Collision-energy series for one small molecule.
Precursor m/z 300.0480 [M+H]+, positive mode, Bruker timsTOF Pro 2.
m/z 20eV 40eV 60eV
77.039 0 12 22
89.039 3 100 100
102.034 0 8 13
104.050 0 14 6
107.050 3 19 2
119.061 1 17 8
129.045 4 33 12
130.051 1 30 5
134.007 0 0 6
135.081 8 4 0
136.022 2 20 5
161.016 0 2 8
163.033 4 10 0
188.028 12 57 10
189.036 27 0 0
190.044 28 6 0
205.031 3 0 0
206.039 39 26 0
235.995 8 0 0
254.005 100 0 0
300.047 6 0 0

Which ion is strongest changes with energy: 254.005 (C9H8N3O2S2+) at the low end, 89.039 (C7H5+) at the high end.
1. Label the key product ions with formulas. 254.005 C9H8N3O2S2+, 136.022 C7H6NS+, 107.050 C7H7O+, 89.039 C7H5+, 77.039 C6H5+
2. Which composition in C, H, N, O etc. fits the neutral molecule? C11H13N3O3S2
3. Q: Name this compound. 3-(ethoxymethyl)-N-(1,3,4-thiadiazol-2-yl)benzene-1-sulfonamide
4. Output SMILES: CCOCc1cccc(S(=O)(=O)Nc2nncs2)c1
